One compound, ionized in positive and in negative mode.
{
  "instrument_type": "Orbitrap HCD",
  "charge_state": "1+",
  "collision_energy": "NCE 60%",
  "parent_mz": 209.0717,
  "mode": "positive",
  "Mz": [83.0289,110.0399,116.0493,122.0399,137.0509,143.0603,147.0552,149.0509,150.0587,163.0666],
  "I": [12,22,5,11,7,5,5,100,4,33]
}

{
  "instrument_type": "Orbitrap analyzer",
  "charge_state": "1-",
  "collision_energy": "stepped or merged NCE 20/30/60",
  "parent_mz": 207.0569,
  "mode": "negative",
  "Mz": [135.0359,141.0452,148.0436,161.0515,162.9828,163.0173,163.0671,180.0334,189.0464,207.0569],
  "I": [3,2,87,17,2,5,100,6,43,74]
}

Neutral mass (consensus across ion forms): 208.0644 from 209.0717 as [M+H]+; 208.0642 from 207.0569 as [M-H]-
1. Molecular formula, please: C10H9FN2O2
2. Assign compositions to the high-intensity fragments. from the [M+H]+ precursor, 163.0666 C9H8FN2+; 149.0509 C8H6FN2+; 143.0603 C9H7N2+; 137.0509 C7H6FN2+; 116.0493 C8H6N+
3. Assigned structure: [nH]1c(CCC(=O)O)nc2c(F)cccc12
4. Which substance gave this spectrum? 3-(4-fluoro-1H-1,3-benzodiazol-2-yl)propanoic acid
